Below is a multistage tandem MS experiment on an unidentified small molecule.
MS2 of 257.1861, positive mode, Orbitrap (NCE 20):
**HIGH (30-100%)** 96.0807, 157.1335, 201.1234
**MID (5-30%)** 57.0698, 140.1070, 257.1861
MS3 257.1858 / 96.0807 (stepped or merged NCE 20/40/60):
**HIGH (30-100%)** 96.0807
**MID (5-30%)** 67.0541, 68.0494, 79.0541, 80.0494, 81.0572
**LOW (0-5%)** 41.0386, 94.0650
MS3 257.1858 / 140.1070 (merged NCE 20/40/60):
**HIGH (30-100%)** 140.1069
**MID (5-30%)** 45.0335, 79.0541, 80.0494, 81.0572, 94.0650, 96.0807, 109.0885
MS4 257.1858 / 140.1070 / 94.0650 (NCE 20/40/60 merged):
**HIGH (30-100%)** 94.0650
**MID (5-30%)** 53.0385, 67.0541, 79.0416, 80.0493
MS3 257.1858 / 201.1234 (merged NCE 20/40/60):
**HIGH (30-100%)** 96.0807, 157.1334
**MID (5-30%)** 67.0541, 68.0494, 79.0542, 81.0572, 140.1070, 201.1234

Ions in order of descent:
C13H25N2O3+, minus C7H15NO3 gives C6H10N+
C13H25N2O3+, minus C5H11NO2 gives C8H14NO+, minus C2H6O gives C6H8N+
C13H25N2O3+, minus C4H8 gives C9H17N2O3+
Question: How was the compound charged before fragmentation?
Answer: [M+H]+
Question: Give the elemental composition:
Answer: C13H24N2O3
Question: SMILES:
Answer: CC(C)(C)OC(=O)N1CCC2(CC1)CNCCO2
